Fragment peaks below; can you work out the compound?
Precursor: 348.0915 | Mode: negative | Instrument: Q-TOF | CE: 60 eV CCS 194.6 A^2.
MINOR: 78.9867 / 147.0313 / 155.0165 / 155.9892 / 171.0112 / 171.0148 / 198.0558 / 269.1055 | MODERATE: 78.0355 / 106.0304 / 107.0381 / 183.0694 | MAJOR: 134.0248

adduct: [M-H]-
formula: C17H19NO5S
rdbe: 9
smiles: CCOCC(=O)Nc1ccc(Oc2ccc(S(C)(=O)=O)cc2)cc1
